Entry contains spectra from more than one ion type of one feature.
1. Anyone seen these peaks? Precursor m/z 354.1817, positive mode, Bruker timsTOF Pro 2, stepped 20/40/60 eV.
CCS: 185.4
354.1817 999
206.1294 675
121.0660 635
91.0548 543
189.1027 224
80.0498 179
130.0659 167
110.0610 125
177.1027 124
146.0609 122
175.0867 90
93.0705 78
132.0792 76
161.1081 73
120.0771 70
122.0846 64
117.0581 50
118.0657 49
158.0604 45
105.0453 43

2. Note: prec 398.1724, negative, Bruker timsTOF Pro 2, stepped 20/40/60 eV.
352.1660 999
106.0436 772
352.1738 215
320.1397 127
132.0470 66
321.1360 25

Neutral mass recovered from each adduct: 353.1744 from 354.1817 as [M+H]+; 353.1742 from 398.1724 as [M+HCOO]-.
Q: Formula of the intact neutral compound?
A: C20H23N3O3
Q: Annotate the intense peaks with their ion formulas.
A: from the [M+H]+ precursor, 206.1294 C11H16N3O+, 189.1027 C11H13N2O+, 121.0660 C8H9O+, 91.0548 C7H7+, 80.0498 C5H6N+
Q: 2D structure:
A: COc1ccccc1CC(=O)NCC1CC(=O)N(C)C1c1ccncc1
